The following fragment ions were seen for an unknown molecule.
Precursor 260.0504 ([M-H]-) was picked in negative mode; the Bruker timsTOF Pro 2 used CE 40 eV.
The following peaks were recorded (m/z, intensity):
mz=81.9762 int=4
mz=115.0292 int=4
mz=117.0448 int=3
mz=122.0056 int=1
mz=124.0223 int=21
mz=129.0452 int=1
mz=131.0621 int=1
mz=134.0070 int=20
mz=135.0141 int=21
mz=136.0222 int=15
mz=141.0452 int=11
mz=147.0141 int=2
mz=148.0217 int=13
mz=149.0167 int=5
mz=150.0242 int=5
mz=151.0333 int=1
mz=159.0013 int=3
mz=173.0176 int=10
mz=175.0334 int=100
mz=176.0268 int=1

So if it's [M-H]-, the molecule itself is 260.0504 + 1.0073 = 261.0577 Da.
Within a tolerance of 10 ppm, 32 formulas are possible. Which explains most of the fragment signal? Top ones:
C6H10F3N3O5 +1.6 ppm, 91%
C12H11N3O2S +1.8 ppm, 100%
C10H16NO3PS -4.5 ppm, 96%
C11H16ClNO2S -5.2 ppm, 91%
C5H11F3N5O2P -9.8 ppm, 97%
Fragment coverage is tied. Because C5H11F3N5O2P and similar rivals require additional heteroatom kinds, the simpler C12H11N3O2S is chosen (+1.8 ppm; RDBE 9).
Annotated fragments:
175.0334 C9H7N2S-, loss of C3H3NO2
173.0176 C9H5N2S-, loss of C3H5NO2
150.0242 C7H6N2S-, loss of C5H4NO2
149.0167 C7H5N2S-, loss of C5H5NO2
136.0222 C7H6NS-, loss of C5H4N2O2
135.0141 C7H5NS-, loss of C5H5N2O2
134.0070 C7H4NS-, loss of C5H6N2O2
124.0223 C6H6NS-, loss of C6H4N2O2
Here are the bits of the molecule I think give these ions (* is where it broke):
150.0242 *Nc1sc(C)c(C)c1C#N
149.0167 *Nc1sc(C)c(C)c1C#N
136.0222 *c1sc(C)c(C)c1C#N
135.0141 *c1sc(C)c(C)c1C#N
Hence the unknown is Cc1cc(C(=O)Nc2sc(C)c(C)c2C#N)on1, corresponding to C12H11N3O2S.
